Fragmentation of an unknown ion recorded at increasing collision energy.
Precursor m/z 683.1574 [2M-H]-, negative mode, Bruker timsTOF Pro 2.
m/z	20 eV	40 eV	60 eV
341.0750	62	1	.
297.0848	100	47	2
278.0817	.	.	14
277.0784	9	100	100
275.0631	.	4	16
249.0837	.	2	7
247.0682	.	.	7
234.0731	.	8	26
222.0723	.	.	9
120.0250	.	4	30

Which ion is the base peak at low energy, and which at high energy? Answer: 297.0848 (C17H11F2N2O-) and 277.0784 (C17H10FN2O-), respectively.
Q: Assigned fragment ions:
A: 297.0848 C17H11F2N2O-; 277.0784 C17H10FN2O-; 275.0631 C17H8FN2O-; 120.0250 C7H3FN-
Q: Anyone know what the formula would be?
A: C18H12F2N2O3
Q: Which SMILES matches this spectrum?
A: O=C(NC(C(=O)O)c1ccc(F)cc1F)c1ccc2ncccc2c1
Q: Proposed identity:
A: 2-(2,4-difluorophenyl)-2-[(quinolin-6-yl)formamido]acetic acid
